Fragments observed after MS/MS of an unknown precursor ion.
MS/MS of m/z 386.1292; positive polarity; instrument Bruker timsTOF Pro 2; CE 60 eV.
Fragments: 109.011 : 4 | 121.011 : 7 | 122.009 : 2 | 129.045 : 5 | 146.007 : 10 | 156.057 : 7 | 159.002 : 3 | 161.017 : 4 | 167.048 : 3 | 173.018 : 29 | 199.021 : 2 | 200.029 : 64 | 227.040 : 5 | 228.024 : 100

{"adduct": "[M+H]+", "neutral_mass": "385.1209", "precursor_ion": "C18H20N5O3S+", "fragments": "228.024 C11H6N3OS+, 227.040 C11H7N4S+, 200.029 C10H6N3S+", "formula": "C18H19N5O3S", "rdbe": "12", "groups": "amide, carbamate, thiophene, pyrazole, pyrimidine", "smiles": "CC(C)NC(=O)OC1CN(C(=O)c2cnn3c(-c4cccs4)ccnc23)C1"}
